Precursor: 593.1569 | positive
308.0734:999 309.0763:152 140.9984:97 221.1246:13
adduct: [2M+Na]+
formula: C13H16FNO3S
precursor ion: C26H32F2N2NaO6S2+
smiles: CC(=O)N(Cc1ccccc1F)C1CCS(=O)(=O)C1
name: N-(1,1-dioxo-1lambda6-thiolan-3-yl)-N-[(2-fluorophenyl)methyl]acetamide
instrument: Bruker timsTOF Pro 2
collision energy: 60 eV
ccs: 234.4
